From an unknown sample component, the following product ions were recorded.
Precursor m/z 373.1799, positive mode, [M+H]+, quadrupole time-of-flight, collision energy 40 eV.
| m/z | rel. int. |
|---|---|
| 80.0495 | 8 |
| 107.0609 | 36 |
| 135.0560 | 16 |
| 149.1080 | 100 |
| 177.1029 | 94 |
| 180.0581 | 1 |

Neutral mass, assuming [M+H]+: 373.1799 - 1.0073 = 372.1726 Da.
79 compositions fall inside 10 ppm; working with C20H25ClN4O (+2.5 ppm; RDBE 10).
How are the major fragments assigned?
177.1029 C10H13N2O+, loss of C10H13ClN2
149.1080 C9H13N2+, loss of C11H13ClN2O
135.0560 C7H7N2O+, loss of C13H19ClN2
107.0609 C6H7N2+, loss of C14H19ClN2O
80.0495 C5H6N+, loss of C15H20ClN3O
Matched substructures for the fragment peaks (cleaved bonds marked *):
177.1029 *C(=O)c1cnn(CCC)c1C1CC1
149.1080 *c1cnn(CCC)c1C1CC1
These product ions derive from CCCn1ncc(C(=O)NC2CCN(c3cccc(Cl)c3)C2)c1C1CC1, molecular formula C20H25ClN4O.
